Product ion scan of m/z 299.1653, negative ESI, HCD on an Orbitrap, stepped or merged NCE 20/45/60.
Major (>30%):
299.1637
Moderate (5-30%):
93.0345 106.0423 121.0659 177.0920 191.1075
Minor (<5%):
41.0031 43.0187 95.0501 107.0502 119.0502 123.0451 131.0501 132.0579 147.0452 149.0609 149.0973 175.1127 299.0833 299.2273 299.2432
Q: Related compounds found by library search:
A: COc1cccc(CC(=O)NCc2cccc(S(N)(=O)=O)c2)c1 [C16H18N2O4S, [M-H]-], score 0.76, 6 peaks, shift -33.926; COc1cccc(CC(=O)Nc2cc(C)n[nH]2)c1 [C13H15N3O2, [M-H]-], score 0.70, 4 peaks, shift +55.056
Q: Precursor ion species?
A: [M-H]-
Q: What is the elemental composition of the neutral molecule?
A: C19H24O3
Q: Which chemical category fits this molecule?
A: Diarylheptanoids / Linear diarylheptanoids
Q: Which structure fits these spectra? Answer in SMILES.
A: Oc1ccc(CCCCC(O)CCc2ccc(O)cc2)cc1
Q: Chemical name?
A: (+)-Centrolobol
Q: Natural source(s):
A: Parthenocissus tricuspidata, Acer maximowiczianum, Centrolobium tomentosum and others
